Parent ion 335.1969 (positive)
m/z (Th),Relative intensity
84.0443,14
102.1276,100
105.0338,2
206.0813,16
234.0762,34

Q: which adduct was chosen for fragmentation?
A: [M+H]+
Q: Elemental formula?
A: C18H26N2O4
Q: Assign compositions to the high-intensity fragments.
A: 234.0762 C12H12NO4+; 206.0813 C11H12NO3+; 102.1276 C6H16N+; 84.0443 C4H6NO+
Q: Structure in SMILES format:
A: CCCN(CCC)C(=O)C(CCC(=O)O)NC(=O)c1ccccc1
Q: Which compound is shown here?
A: proglumide
Q: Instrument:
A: Orbitrap ID-X
Q: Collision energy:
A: NCE 15%
